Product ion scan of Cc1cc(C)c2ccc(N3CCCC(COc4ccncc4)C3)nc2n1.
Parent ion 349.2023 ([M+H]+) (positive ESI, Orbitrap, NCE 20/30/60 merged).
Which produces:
**> 30 %** 254.165, 200.118
**5–30 %** 349.203, 226.134, 186.102
**≤ 5 %** 212.118, 198.102, 174.102, 173.107
